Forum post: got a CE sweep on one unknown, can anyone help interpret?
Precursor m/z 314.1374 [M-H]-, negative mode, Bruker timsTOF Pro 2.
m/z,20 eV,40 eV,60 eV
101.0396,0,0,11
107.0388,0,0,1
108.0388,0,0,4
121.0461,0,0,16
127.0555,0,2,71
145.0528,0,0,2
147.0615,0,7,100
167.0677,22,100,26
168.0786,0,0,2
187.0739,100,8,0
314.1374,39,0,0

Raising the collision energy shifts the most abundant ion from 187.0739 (C10H10F3-) to 147.0615 (C10H8F-).
Question: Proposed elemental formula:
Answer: C16H20F3NO2
Question: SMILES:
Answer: CC(C)(CNC(=O)C1CCOC1)c1ccc(C(F)(F)F)cc1
